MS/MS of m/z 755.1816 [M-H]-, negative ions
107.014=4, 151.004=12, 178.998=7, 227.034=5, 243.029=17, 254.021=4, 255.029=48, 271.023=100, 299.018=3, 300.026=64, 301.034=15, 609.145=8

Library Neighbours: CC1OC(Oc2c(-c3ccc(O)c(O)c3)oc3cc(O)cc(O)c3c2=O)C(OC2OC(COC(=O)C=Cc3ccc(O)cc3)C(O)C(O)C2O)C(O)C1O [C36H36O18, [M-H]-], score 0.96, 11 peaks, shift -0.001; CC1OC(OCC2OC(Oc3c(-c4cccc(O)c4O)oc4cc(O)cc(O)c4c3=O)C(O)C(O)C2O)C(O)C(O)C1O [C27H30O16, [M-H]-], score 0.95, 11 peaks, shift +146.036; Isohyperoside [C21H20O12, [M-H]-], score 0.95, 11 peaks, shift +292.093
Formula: C36H36O18
Fragments: 301.034 C15H9O7-, 300.026 C15H8O7-, 271.023 C14H7O6-, 255.029 C14H7O5-, 243.029 C13H7O5-
Diagnostic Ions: 151.004 = flavonoid A-ring RDA ion (1,3A-)
Class: Phenylpropanoids and polyketides > Flavonoids > Flavonoid glycosides
Name: Variabiloside E
Smiles: CC1OC(OCC2OC(Oc3c(-c4ccc(O)c(O)c4)oc4cc(O)cc(O)c4c3=O)C(O)C(O)C2OC(=O)C=Cc2ccc(O)cc2)C(O)C(O)C1O
Main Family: Rubiaceae
Instrument: Orbitrap ID-X
Collision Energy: stepped or merged NCE 20/30/60
